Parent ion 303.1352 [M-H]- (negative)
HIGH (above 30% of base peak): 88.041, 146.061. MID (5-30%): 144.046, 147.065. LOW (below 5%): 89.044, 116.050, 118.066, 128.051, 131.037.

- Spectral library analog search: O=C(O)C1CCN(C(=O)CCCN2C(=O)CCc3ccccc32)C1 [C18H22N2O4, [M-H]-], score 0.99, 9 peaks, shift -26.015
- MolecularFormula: C16H20N2O4
- Annotated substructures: carboxylic acid; amide; lactam; benzene ring
- Identify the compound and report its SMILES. CN(CC(=O)O)C(=O)CCCN1C(=O)CCc2ccccc21
- Instrument: Bruker timsTOF Pro 2
- Collision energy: 40 eV
- Collision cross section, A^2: 173.6
